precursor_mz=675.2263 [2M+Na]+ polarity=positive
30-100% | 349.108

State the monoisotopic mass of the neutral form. 326.1179. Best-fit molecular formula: C17H15FN4O2. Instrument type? Bruker timsTOF Pro 2. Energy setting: 20 eV. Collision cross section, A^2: 263.7.
